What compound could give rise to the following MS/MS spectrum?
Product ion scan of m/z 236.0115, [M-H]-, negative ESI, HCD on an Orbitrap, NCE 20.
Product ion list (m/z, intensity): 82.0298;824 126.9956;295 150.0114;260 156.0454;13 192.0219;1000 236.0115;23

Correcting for [M-H]-, the parent compound comes out at 236.0115 + 1.0073 = 237.0188 Da.
9 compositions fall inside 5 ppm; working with C11H8ClNO3 (-2.1 ppm; RDBE 8).
Identify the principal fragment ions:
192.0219 C10H7ClNO-, loss of carbon dioxide (CO2)
150.0114 C8H5ClN-, loss of C3H2O3
82.0298 C4H4NO-, loss of C7H3ClO2
Annotated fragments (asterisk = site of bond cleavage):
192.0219 *c1c(-c2ccccc2Cl)noc1C
82.0298 *c1noc(C)c1*
In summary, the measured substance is Cc1onc(-c2ccccc2Cl)c1C(=O)O, of composition C11H8ClNO3.
